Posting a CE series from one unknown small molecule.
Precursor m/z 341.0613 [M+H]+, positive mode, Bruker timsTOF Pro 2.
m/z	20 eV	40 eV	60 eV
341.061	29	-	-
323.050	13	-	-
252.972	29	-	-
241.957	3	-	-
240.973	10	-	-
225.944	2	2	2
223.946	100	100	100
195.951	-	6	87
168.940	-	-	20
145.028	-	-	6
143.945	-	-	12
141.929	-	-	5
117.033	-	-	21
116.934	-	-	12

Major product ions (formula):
323.050 C13H16BrN4O+; 252.972 C8H6BrN4O+; 240.973 C7H6BrN4O+; 223.946 C7H3BrN3O+; 195.951 C6H3BrN3+
What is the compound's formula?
C13H17BrN4O2
Resolved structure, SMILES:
c1c(Br)cnc2c(C(=O)NCC(O)C(C)(C)C)cnn12
So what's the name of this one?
6-bromo-N-(2-hydroxy-3,3-dimethylbutyl)pyrazolo[1,5-a]pyrimidine-3-carboxamide
